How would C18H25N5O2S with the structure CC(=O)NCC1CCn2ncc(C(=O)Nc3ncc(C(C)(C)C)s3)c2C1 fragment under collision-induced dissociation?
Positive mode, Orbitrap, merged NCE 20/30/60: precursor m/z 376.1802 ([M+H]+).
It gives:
131.0602:5[C8H7N2+] 133.0758:4[C8H9N2+] 135.0915:5[C8H11N2+] 145.0758:7[C9H9N2+] 161.0708:50[C9H9N2O+] 173.0710:7[C10H9N2O+] 183.0588:19[C8H11N2OS+] 194.1289:46[C10H16N3O+] 202.0974:95[C11H12N3O+] 220.1084:43[C11H14N3O2+] 238.1190:100 376.1805:23[C18H26N5O2S+]
